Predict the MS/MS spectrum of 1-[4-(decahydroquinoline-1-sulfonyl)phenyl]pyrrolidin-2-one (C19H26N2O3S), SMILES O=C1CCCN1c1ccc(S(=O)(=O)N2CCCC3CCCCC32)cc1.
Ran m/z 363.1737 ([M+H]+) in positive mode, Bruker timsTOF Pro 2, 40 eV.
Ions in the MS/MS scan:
abundant	176.0709, 160.0761
less abundant	224.0381, 138.1282, 96.0813, 81.0705
low abundance	188.0822, 117.0635
